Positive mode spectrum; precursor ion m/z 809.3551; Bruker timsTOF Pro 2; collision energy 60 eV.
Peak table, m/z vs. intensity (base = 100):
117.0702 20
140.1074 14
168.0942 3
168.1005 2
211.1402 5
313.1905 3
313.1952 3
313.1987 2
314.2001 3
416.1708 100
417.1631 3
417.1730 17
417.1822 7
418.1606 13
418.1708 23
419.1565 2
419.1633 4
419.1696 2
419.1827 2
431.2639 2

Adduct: [2M+Na]+
Formula: C20H28ClN3O3
Smiles: CCN(CC)C(=O)c1ccc(NC(=O)C(C(C)C)N2CCCC2=O)cc1Cl
Name: 2-chloro-N,N-diethyl-4-[3-methyl-2-(2-oxopyrrolidin-1-yl)butanamido]benzamide
